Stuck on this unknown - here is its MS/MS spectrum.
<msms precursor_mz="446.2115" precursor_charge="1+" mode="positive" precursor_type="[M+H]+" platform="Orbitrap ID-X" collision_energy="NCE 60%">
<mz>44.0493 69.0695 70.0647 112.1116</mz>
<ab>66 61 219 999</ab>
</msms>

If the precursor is [M+H]+, then M = 446.2115 - 1.0073 = 445.2042 Da.
For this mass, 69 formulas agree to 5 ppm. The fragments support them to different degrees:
C31H27NO2 +0.1 ppm, 100%
C24H27N7S -1.4 ppm, 100%
C23H31N3O4S +1.6 ppm, 100%
The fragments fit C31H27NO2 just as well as C23H31N3O4S, but the true formula is C23H31N3O4S (+1.6 ppm, RDBE 10).
Annotated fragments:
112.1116 C7H14N+, loss of C16H18N2O4S
70.0647 C4H8N+, loss of C19H24N2O4S
69.0695 C5H9+, loss of C18H23N3O4S
44.0493 C2H6N+, loss of C21H26N2O4S
Proposed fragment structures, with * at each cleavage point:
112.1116 *CN1CCC(C)CC1
Annotation: COC(=O)c1sc2nc(C)c3c(c2c1NC(=O)CN1CCC(C)CC1)CC(C)(C)OC3, C23H31N3O4S
